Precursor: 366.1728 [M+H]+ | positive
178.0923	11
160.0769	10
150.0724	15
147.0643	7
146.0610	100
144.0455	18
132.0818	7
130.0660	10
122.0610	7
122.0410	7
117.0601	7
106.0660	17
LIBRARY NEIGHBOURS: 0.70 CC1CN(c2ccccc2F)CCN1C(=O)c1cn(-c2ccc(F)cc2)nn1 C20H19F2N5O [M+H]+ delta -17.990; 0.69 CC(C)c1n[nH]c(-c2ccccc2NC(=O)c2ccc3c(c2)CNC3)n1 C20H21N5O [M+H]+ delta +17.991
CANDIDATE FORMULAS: C20H20FN5O (+0.9 ppm), C15H20F5N5 (+4.5 ppm), C16H26ClF2N3O2 (-7.2 ppm), C14H27N3O6S (+9.5 ppm); 59 CHNOPSFCl formulas within 10 ppm
FORMULA: C20H20FN5O
FRAGMENTS: 178.0923 C10H11FN2+, 150.0724 C9H9FN+, 122.0410 C7H5FN+
GROUPS: amide; aniline nitrogen; benzene ring; piperazine; aryl fluoride
SMILES: CC1CN(c2cccc(F)c2)CCN1C(=O)c1cn(-c2ccccc2)nn1
INSTRUMENT: Bruker timsTOF Pro 2
COLLISION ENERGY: 40 eV
CCS: 191.9
